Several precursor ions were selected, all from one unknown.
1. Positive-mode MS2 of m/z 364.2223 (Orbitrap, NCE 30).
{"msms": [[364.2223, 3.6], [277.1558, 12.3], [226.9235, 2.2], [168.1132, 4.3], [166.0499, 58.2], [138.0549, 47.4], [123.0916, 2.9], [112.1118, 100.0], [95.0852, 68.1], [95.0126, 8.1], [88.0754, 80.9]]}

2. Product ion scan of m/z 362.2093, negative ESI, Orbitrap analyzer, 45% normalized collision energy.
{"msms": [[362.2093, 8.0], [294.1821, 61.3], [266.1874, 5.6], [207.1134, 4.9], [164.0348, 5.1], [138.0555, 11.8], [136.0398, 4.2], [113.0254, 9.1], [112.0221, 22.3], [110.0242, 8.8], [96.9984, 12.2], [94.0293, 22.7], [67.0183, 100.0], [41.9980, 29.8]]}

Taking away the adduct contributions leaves 363.2150 from 364.2223 as [M+H]+; 363.2166 from 362.2093 as [M-H]-.
Which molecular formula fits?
C19H29N3O4
Label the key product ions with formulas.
from the [M+H]+ precursor, 166.0499 C8H8NO3+, 138.0549 C7H8NO2+, 112.1118 C7H14N+, 95.0852 C7H11+, 88.0754 C4H10NO+
Deduced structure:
CC(NC(=O)c1ccoc1)C(=O)NCC1(N2CCOCC2)CCCCC1
